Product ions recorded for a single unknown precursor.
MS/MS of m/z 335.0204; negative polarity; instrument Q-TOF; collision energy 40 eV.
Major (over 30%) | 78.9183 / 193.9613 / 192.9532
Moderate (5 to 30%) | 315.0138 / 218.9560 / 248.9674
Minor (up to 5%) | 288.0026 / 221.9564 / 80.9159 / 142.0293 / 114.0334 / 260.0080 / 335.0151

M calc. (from [M-H]-): 335.0204 + 1.0073 = 336.0277 Da
Allowing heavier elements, C15H14BrFN2O fits at +1.0 ppm (RDBE 9).
How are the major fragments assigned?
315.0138 C15H12BrN2O-, loss of hydrogen fluoride (FH)
218.9560 C9H4BrN2-, loss of C6H9FO
193.9613 C8H5BrN-, loss of C7H8FNO
192.9532 C8H4BrN-, loss of C7H9FNO
78.9183 Br-, loss of C15H13FN2O; bromide
What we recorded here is 6-bromo-2-(3-cyclopropyl-3-fluoroazetidine-1-carbonyl)-1H-indole, with formula C15H14BrFN2O and SMILES O=C(c1cc2ccc(Br)cc2[nH]1)N1CC(F)(C2CC2)C1.
